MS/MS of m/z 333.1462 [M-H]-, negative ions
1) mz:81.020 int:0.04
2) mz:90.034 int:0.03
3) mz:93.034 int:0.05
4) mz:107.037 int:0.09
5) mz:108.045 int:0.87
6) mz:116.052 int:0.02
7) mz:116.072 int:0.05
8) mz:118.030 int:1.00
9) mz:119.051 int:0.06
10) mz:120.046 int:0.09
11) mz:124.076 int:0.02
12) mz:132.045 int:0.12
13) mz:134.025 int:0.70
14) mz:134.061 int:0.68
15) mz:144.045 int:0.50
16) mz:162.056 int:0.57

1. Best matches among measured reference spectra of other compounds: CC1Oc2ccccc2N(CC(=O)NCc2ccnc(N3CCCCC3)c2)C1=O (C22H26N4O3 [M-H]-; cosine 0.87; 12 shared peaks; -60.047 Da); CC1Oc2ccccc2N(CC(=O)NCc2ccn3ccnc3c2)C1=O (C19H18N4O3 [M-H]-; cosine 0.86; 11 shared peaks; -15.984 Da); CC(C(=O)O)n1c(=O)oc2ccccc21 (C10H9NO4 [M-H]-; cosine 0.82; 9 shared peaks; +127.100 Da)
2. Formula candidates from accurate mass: C17H22N2O5 (+1.8 ppm), C20H21F3O (-2.9 ppm), C16H27ClO5 (-3.7 ppm), C11H24F2N2O7 (-5.0 ppm), C17H23ClN4O (-7.7 ppm); 49 CHNOPSFCl formulas within 10 ppm
3. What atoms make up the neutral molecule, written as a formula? C17H22N2O5
4. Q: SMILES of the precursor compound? CC1Oc2ccccc2N(CCC(=O)NC(C(=O)O)C(C)C)C1=O
5. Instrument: Bruker timsTOF Pro 2
6. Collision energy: 60 eV
7. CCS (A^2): 178.0
